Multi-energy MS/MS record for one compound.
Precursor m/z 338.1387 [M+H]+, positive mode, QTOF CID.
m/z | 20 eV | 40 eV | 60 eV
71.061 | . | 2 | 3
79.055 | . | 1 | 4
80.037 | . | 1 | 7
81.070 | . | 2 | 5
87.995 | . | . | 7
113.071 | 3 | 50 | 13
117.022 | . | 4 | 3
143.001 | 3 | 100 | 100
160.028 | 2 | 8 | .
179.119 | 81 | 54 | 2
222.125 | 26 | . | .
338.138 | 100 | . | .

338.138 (C15H21ClN5O2+) dominates at low energy and 143.001 (C5H4ClN2O+) at high energy.
FRAGMENTS	222.125 C11H16N3O2+, 143.001 C5H4ClN2O+, 113.071 C5H9N2O+
FORMULA	C15H20ClN5O2
SMILES	CCc1nnc(CC2CCC(NC(=O)c3c(Cl)cnn3C)C2)o1
